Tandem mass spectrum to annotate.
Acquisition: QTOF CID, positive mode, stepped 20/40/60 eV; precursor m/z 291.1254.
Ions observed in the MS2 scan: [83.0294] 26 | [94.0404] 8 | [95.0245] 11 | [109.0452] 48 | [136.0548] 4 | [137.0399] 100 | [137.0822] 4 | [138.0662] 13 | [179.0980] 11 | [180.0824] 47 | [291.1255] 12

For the [M+H]+ case the neutral comes to 291.1254 - 1.0073 = 290.1181 Da.
Of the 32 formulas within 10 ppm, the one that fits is C14H15FN4O2 (+0.8 ppm, RDBE 9).
Sub-formulas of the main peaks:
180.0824 C10H11FNO+, loss of C4H5N3O
179.0980 C10H12FN2+, loss of C4H4N2O2
138.0662 C6H8N3O+, loss of C8H8FNO
137.0399 C8H6FO+, loss of C6H10N4O
109.0452 C7H6F+, loss of C7H10N4O2; fluorobenzyl
95.0245 C4H3N2O+, loss of C10H13FN2O
94.0404 C4H4N3+, loss of C10H12FNO2
Conclusion: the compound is c1c(C)ccc(F)c1C(=O)NCCNC(=O)c1ccn[nH]1, formula C14H15FN4O2.
